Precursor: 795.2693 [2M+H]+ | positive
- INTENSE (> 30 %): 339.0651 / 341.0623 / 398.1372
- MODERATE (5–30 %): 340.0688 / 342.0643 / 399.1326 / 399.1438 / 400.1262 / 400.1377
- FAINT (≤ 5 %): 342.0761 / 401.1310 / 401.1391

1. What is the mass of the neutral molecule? 397.1306
2. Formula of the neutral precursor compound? C20H20ClN5O2
3. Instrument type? Bruker timsTOF Pro 2
4. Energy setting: 40 eV
5. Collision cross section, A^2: 279.7
